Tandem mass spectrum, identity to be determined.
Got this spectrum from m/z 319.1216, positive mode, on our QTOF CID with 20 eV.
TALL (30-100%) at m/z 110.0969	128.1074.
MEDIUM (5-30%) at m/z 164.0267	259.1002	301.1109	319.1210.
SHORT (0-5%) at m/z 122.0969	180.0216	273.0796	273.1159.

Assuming [M+H]+, subtracting the adduct gives 319.1216 - 1.0073 = 318.1143 Da for the neutral.
formula_candidates=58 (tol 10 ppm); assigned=C17H19ClN2O2; error=+2.6 ppm; rdbe=9
So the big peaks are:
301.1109 C17H18ClN2O+, loss of water (H2O)
273.0796 C15H14ClN2O+, loss of C2H6O
259.1002 C15H16ClN2+, loss of C2H4O2
164.0267 C9H7ClN+, loss of C8H13NO2
128.1074 C7H14NO+, loss of C10H6ClNO
122.0969 C8H12N+, loss of C9H8ClNO2
110.0969 C7H12N+, loss of C10H8ClNO2
Which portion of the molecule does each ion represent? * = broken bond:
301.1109 *CC12CC1CCCN2C(=O)Cc1c[nH]c2cc(Cl)ccc12
164.0267 *Cc1c[nH]c2cc(Cl)ccc12
128.1074 *N1CCCC2CC21CO
110.0969 *CC12CC1CCCN2*
The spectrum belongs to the C17H19ClN2O2 compound O=C(Cc1c[nH]c2cc(Cl)ccc12)N1CCCC2CC21CO.
